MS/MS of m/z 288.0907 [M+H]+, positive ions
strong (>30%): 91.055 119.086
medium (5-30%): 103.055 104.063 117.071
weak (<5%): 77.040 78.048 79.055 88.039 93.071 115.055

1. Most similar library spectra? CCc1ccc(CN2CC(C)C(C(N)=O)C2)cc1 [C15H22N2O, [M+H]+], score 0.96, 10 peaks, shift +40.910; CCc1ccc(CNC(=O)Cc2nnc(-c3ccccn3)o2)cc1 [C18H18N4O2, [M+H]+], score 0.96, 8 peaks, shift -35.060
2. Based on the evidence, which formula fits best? C12H17NO5S
3. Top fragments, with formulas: 119.086 C9H11+; 117.071 C9H9+; 103.055 C8H7+
4. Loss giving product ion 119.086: C3H7NO5S
5. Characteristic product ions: 77.040 = phenyl
6. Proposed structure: S(=O)(=O)(NCC(O)C(=O)O)c1c(C)cc(C)cc1C
7. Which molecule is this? (2R)-2-hydroxy-3-(2,4,6-trimethylbenzenesulfonamido)propanoic acid
8. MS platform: Bruker timsTOF Pro 2
9. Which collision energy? 40 eV
10. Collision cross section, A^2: 163.8
